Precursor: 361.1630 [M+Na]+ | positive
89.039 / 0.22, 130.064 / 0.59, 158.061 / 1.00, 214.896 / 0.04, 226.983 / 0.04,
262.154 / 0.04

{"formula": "C19H22N4O2", "smiles": "o1nc(C2(NC(=O)c3cn(C)c4ccccc34)CCCCC2)nc1C", "instrument": "Bruker timsTOF Pro 2", "collision_energy": "60 eV", "ccs": "193.9"}
